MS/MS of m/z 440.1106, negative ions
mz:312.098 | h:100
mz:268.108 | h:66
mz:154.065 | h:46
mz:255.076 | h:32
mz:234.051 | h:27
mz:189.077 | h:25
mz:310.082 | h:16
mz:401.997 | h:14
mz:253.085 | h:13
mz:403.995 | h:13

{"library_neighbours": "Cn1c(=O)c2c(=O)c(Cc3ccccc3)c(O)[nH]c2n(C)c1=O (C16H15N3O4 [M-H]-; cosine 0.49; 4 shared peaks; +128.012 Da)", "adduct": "[M+Cl]-", "formula": "C19H18F3N5O2", "precursor_ion": "C19H18ClF3N5O2-", "fragments": "189.077 C9H9N4O-", "smiles": "Cc1cc(C)n(-c2ccc(=O)n(CCNC(=O)c3cccc(C(F)(F)F)c3)n2)n1", "instrument": "Orbitrap ID-X", "collision_energy": "60% (normalized)"}
